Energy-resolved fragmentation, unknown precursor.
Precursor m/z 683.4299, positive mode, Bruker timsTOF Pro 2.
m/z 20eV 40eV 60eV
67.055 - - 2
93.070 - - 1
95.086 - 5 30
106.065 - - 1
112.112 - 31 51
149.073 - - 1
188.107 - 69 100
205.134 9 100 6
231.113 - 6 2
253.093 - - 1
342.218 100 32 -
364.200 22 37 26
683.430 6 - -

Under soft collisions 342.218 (C20H28N3O2+) leads; under hard collisions 188.107 (C12H14NO+) leads.
1. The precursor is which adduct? [2M+H]+
2. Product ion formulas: 342.218 C20H28N3O2+, 205.134 C12H17N2O+, 188.107 C12H14NO+, 112.112 C7H14N+, 95.086 C7H11+
3. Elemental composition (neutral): C20H27N3O2
4. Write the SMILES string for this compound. O=C(NCc1cccc(NC(=O)C2CCC2)c1)NCC1CC=CCC1
5. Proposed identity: N-{3-[({[(cyclohex-3-en-1-yl)methyl]carbamoyl}amino)methyl]phenyl}cyclobutanecarboxamide
